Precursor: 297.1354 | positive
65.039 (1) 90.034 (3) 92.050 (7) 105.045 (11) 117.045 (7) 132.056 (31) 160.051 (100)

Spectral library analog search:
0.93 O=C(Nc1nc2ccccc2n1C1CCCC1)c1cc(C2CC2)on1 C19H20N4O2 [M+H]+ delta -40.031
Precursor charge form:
[M+H]+
Write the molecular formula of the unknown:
C16H16N4O2
Determine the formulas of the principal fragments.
160.051 C8H6N3O+, 132.056 C7H6N3+, 117.045 C7H5N2+
Which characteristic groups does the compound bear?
amide, benzene ring, imidazole
Structure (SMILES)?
O=C(Nc1nc2ccccc2n1C1CCCC1)c1ccon1
Which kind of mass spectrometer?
Bruker timsTOF Pro 2
Which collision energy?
60 eV
CCS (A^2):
166.0
